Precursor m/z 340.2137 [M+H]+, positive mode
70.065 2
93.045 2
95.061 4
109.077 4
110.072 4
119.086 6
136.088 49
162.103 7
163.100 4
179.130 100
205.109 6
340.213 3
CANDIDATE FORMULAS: C11H27ClFN9 (+0.7 ppm), C19H25N5O (+1.5 ppm), C17H30N3O2P (-3.4 ppm), C13H27F2N5O3 (-5.2 ppm), C15H31ClFN3O2 (-7.3 ppm); 22 CHNOPSFCl formulas within 10 ppm
FORMULA: C19H25N5O
FRAGMENTS: 179.130 C9H15N4+, 162.103 C9H12N3+, 136.088 C7H10N3+
RDBE: 10
SMILES: Cc1ccc(CCNC(=O)N2CCN(c3ccnc(C)n3)CC2)cc1
NAME: N-[2-(4-methylphenyl)ethyl]-4-(2-methylpyrimidin-4-yl)piperazine-1-carboxamide
INSTRUMENT: Bruker timsTOF Pro 2
COLLISION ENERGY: 40 eV
CCS: 183.6
